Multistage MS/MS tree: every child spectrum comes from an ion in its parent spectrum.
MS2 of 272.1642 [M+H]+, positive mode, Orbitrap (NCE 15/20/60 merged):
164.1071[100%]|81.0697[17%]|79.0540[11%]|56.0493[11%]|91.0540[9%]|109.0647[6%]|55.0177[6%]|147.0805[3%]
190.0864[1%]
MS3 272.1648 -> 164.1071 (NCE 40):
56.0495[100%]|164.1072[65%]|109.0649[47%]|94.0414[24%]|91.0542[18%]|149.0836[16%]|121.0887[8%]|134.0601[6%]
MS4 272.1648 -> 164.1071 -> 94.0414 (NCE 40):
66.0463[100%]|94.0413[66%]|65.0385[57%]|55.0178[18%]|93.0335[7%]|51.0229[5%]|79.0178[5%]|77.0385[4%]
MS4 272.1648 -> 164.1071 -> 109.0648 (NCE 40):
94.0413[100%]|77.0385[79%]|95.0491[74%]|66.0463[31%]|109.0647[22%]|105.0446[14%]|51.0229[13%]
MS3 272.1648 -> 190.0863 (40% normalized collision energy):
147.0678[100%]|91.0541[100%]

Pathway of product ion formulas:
C17H22NO2+ -(C7H8O)-> C10H14NO+ -(C4H8N)-> C6H6O+
C17H22NO2+ -(C7H8O)-> C10H14NO+ -(C3H5N)-> C7H9O+
C17H22NO2+ -(C6H10)-> C11H12NO2+
formula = C17H21NO2
smiles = COc1ccc(C2(NC(=O)C3CC3C3CC3)CC2)cc1
